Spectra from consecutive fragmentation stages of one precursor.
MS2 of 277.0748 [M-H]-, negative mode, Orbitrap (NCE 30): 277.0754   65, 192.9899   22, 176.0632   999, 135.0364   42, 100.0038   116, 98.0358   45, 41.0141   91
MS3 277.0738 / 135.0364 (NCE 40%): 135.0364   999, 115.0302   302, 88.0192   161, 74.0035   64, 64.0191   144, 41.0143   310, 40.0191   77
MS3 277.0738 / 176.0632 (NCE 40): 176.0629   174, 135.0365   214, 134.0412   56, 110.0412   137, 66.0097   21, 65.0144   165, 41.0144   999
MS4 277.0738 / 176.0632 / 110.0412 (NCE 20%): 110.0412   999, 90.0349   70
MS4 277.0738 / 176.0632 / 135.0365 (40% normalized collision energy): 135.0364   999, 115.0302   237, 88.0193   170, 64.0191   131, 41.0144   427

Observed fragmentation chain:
C12H10FN4O3-, minus C3H3NO3 gives C9H7FN3-, minus C2H3N gives C7H4FN2-
Give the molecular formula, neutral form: C12H11FN4O3
Substance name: 2-{[1-(4-fluorophenyl)-5-methyl-1H-1,2,4-triazol-3-yl]formamido}acetic acid
Suggested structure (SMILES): Cc1nc(C(=O)NCC(=O)O)nn1-c1ccc(F)cc1
